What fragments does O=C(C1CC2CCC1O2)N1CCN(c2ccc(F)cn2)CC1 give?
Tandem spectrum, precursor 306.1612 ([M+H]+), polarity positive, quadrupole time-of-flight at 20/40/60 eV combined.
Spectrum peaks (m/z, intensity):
77.0390 124 C6H5+
79.0549 265
81.0341 118
96.0250 74 C5H3FN+
97.0650 119 C6H9O+
125.0598 86 C7H9O2+
139.0668 388 C7H8FN2+
165.0825 51 C9H10FN2+
182.1092 533 C9H13FN3+
208.0886 104 C10H11FN3O+
288.1517 52 C16H19FN3O+
306.1616 999 C16H21FN3O2+
